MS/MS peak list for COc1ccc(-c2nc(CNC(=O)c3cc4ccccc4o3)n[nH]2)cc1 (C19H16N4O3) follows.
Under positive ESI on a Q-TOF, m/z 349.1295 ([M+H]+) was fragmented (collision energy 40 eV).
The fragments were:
89.0385 (97, C7H5+), 133.0649 (31), 134.0605 (952, C8H8NO+), 145.0290 (999, C9H5O2+), 160.0765 (36), 162.0554 (51, C9H8NO2+), 188.0826 (546, C10H10N3O+)
CCS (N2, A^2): 189.5
